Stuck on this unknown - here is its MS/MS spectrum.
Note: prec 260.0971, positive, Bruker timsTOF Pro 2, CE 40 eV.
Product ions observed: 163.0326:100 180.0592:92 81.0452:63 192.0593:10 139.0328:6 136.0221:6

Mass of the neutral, [M+H]+ basis: 260.0971 - 1.0073 = 259.0898 Da
Exam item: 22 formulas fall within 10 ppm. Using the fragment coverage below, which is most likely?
C7H16F2N3O3P +0.3 ppm, 75%
C9H14FN5OS -1.9 ppm, 100%
C12H13N5S +2.5 ppm, 100%
C11H15ClFN3O +4.1 ppm, 98%
C10H15FN3O2P +4.8 ppm, 98%
Tied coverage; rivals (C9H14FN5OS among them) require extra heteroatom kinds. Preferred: C12H13N5S, +2.5 ppm, RDBE 9.
Product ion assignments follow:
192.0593 C9H10N3S+, loss of C3H4N2
180.0592 C8H10N3S+, loss of C4H4N2
163.0326 C8H7N2S+, loss of C4H7N3
81.0452 C4H5N2+, loss of C8H9N3S
Substructure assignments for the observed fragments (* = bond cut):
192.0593 *CNc1nc(C)nc2scc(C)c12
180.0592 *Nc1nc(C)nc2scc(C)c12
163.0326 *c1nc(C)nc2scc(C)c12
81.0452 *Cc1ncc[nH]1
Hit: N-[(1H-imidazol-2-yl)methyl]-2,5-dimethylthieno[2,3-d]pyrimidin-4-amine, C12H13N5S, Cc1nc(NCc2ncc[nH]2)c2c(C)csc2n1
